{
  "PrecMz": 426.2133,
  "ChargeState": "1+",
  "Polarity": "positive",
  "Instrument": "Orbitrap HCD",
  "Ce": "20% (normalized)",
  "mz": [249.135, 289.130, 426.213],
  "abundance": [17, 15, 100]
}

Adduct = [M+H]+
Neutral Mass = 425.2063
Candidate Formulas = C22H27N5O4 (-0.7 ppm), C17H28ClN9O2 (+1.4 ppm), C19H28FN5O5 (-3.3 ppm); 48 CHNOPSFCl formulas within 5 ppm
Formula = C22H27N5O4
Rdbe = 12
Groups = amide; benzene ring; morpholine; pyrimidine
Smiles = CCOc1ccc(NC(=O)Cn2c(N3CCOCC3)nc3cc(C)n(C)c3c2=O)cc1
Name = 2-[5,6-DIMETHYL-2-(MORPHOLIN-4-YL)-4-OXO-3H,4H,5H-PYRROLO[3,2-D]PYRIMIDIN-3-YL]-N-(4-ETHOXYPHENYL)ACETAMIDE
